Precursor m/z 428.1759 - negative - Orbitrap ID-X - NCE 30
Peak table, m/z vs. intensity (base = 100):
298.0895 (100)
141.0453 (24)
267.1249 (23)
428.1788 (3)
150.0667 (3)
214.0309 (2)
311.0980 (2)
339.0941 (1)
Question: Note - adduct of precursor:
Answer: [M-H]-
Question: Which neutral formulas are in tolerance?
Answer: C21H27N5O3S (-0.7 ppm), C18H28FN5O4S (-3.3 ppm), C15H32ClN5O5S (+4.4 ppm), C18H25F6N3O2 (-4.5 ppm), C18H29Cl2N7O (+4.9 ppm); 67 CHNOPSFCl formulas within 5 ppm
Question: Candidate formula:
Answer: C21H27N5O3S
Question: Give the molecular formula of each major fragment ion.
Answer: 267.1249 C15H15N4O-
Question: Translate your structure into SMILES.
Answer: COCCCNC(=O)CSc1nnc(-c2c[nH]c3ccccc23)n1CC1CCCO1
